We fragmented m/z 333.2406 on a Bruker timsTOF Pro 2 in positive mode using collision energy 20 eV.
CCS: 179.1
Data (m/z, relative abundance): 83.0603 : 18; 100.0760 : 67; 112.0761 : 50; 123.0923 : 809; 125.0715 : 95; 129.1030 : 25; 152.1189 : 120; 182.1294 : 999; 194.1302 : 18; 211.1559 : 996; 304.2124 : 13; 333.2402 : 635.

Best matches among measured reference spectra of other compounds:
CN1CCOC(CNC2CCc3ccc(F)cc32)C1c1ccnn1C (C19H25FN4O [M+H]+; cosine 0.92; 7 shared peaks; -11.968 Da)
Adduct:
[M+H]+
Provide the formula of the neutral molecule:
C17H28N6O
Translate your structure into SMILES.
n1(C)nc(C(C)NCC2OCCN(C)C2c2cncn2C)cc1C
